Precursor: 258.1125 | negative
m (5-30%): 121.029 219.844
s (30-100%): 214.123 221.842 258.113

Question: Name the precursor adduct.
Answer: [M-H]-
Question: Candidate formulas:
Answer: C10H18ClN5O (-0.8 ppm), C13H19F2NS (-3.3 ppm), C15H17NO3 (-4.1 ppm); 7 CHNOPSFCl formulas within 5 ppm
Question: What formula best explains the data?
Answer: C15H17NO3
Question: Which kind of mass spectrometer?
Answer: Orbitrap ID-X
Question: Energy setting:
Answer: 20% (normalized)
